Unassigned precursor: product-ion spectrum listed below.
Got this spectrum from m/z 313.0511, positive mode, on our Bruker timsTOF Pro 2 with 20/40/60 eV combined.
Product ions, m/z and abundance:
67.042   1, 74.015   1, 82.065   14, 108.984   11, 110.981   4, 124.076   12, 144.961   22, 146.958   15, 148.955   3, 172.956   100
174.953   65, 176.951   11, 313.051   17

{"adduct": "[M+H]+", "formula": "C14H14Cl2N2O2", "smiles": "Cc1noc(C)c1CCNC(=O)c1c(Cl)cccc1Cl", "name": "2,6-dichloro-N-[2-(3,5-dimethyl-1,2-oxazol-4-yl)ethyl]benzamide"}
